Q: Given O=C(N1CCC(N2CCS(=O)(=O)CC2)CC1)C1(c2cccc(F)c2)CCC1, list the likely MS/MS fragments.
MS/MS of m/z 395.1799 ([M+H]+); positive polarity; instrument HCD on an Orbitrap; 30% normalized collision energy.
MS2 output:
Large: 149.0757
Medium: 218.0974, 260.1444
Small: 84.0804
